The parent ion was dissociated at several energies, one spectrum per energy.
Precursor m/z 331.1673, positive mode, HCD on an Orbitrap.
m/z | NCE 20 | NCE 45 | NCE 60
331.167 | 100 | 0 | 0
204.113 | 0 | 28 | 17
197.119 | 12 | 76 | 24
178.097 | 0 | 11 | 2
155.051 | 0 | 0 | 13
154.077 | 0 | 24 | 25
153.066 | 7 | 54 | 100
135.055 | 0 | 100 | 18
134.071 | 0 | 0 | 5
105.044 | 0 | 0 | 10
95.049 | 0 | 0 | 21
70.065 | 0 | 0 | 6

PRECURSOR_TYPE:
[M+H]+
Annotate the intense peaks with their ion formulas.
204.113 C11H14N3O+; 197.119 C9H14FN4+; 178.097 C9H12N3O+; 154.077 C7H9FN3+; 135.055 C7H7N2O+; 105.044 C6H5N2+
From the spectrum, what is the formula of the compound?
C16H19FN6O
Structural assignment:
Cc1ncnc(N2CCN(C(=O)c3cc(C4CC4)[nH]n3)CC2)c1F
